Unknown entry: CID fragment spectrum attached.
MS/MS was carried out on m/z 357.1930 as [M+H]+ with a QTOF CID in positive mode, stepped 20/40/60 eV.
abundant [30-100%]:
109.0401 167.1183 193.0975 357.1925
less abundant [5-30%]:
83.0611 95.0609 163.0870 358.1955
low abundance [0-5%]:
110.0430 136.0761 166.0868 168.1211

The [M+H]+ assignment implies a neutral mass of 357.1930 - 1.0073 = 356.1857 Da.
Q: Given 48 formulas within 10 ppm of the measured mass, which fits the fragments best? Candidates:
C12H24N10OS +0.6 ppm, 90%
C16H25FN4O4 -0.7 ppm, 90%
C19H24N4O3 +2.5 ppm, 90%
Tied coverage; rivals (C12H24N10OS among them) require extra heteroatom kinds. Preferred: C19H24N4O3, +2.5 ppm, RDBE 10.
Product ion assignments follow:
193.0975 C10H13N2O2+, loss of C9H12N2O
167.1183 C9H15N2O+, loss of C10H10N2O2
163.0870 C9H11N2O+, loss of C10H14N2O2
136.0761 C8H10NO+, loss of C11H15N3O2
109.0401 C5H5N2O+, loss of C14H20N2O2
95.0609 C5H7N2+, loss of C14H18N2O3
83.0611 C4H7N2+, loss of C15H18N2O3
Substructures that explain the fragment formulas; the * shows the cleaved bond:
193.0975 *C(=O)c1cnn(C2CCOCC2)c1C
167.1183 *c1cnn(C2CCOCC2)c1C
163.0870 *Nc1ccc2c(c1)N(C)CCO2
136.0761 *c1ccc2c(c1)N(*)CCO2
ID: Cc1c(C(=O)Nc2ccc3c(c2)N(C)CCO3)cnn1C1CCOCC1  FORMULA: C19H24N4O3
